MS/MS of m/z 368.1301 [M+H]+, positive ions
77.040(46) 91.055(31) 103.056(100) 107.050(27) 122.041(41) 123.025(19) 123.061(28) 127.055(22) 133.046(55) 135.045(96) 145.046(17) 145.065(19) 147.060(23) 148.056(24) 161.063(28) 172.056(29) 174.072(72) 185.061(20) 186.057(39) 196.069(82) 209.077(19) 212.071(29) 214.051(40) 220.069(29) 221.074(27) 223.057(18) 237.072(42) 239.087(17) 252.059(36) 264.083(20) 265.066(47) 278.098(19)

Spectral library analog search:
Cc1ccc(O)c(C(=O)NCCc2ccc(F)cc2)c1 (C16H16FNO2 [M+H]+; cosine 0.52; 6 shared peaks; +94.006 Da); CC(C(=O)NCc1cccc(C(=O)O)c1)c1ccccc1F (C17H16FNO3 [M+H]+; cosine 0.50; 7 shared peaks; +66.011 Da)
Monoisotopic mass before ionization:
367.1220
Formula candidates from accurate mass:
C8H24Cl2FN9S (-2.2 ppm), C21H18FNO4 (+2.3 ppm), C16H18F5NO3 (+5.8 ppm); 93 CHNOPSFCl formulas within 10 ppm
Top-ranked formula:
C21H18FNO4
Main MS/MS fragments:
265.066 C17H10FO2+, 264.083 C17H11FNO+, 252.059 C16H9FO2+, 237.072 C16H10FO+, 220.069 C16H9F+, 148.056 C9H7FN+, 133.046 C9H6F+, 122.041 C7H5FN+
SMILES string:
COCCN1C(=O)c2oc3ccc(C)cc3c(=O)c2C1c1ccc(F)cc1
Instrument:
Bruker timsTOF Pro 2
Collision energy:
60 eV
Collision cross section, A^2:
185.7
